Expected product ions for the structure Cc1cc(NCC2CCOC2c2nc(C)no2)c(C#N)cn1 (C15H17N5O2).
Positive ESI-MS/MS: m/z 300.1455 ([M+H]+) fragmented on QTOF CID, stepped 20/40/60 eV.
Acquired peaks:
tall [over 30%]: 146.072 [C8H8N3+] / 300.146 [C15H18N5O2+]. medium [5 to 30%]: 69.045 [C3H5N2+] / 118.053 [C7H6N2+] / 119.061 [C7H7N2+] / 167.082 [C8H11N2O2+]. short [up to 5%]: 92.050 [C6H6N+] / 134.072 [C7H8N3+].
CCS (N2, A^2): 170.3
